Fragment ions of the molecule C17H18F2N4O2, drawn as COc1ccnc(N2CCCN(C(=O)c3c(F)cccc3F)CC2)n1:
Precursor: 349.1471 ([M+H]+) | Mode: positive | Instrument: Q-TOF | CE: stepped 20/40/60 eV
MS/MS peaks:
major [over 30%]	141.016 [C7H3F2O+] 349.149 [C17H19F2N4O2+]
moderate [5 to 30%]	113.020 [C6H3F2+] 166.098 [C8H12N3O+] 198.073 [C10H10F2NO+]
minor [up to 5%]	109.040 [C5H5N2O+] 138.067 [C6H8N3O+] 152.082 [C7H10N3O+] 164.082 [C8H10N3O+] 184.057 [C9H8F2NO+]
